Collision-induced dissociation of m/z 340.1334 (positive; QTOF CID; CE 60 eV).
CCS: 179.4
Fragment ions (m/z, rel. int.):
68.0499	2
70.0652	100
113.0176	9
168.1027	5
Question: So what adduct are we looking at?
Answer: [M+H]+
Question: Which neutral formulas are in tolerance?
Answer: C17H23Cl2N3 (-2.3 ppm), C15H21N3O4S (+2.5 ppm), C18H18ClN5 (+3.1 ppm), C14H24F2NO2PS (+8.2 ppm); 59 CHNOPSFCl formulas within 10 ppm
Question: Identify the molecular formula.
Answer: C15H21N3O4S
Question: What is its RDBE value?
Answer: 7
Question: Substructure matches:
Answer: ester, amide, methoxy, pyrrolidine, thiazole
Question: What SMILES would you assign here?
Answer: COC(=O)Cc1csc(NC(=O)C2CCCN2C(=O)C(C)C)n1
